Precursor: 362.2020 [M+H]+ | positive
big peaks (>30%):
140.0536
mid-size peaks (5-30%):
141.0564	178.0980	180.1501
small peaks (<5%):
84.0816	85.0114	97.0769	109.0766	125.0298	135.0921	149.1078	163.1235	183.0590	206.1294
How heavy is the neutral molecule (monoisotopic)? 361.1936. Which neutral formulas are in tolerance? C13H30F2N3O4P (+1.5 ppm), C18H27N5OS (+3.0 ppm), C15H25F2N5O3 (+6.0 ppm), C13H27F4N5S (+6.6 ppm); 36 CHNOPSFCl formulas within 10 ppm. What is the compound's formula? C18H27N5OS. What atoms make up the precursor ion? C18H28N5OS+. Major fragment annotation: 206.1294 C11H16N3O+, 180.1501 C10H18N3+, 178.0980 C9H12N3O+, 163.1235 C10H15N2+, 140.0536 C7H10NS+, 84.0816 C5H10N+. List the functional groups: urea, piperidine, pyrazole, thiazole. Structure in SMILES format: CCc1nc(C(C)NC(=O)N2CCC(c3cnn(CC)c3)CC2)cs1. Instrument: Bruker timsTOF Pro 2. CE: 40 eV. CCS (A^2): 194.5.
